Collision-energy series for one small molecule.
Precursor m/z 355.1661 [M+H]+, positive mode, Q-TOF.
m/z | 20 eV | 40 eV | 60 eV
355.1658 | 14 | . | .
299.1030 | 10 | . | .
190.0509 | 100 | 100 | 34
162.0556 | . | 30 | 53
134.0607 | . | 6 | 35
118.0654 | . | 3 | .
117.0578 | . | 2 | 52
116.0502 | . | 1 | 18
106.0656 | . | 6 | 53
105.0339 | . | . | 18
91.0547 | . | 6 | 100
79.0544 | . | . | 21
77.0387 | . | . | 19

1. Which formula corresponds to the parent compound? C20H22N2O4
2. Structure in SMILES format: CC(C)(C)c1ccc(O)c(NC(=O)c2cccc(N3CCOC3=O)c2)c1
3. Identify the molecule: N-(5-tert-butyl-2-hydroxyphenyl)-3-(2-oxo-1,3-oxazolidin-3-yl)benzamide
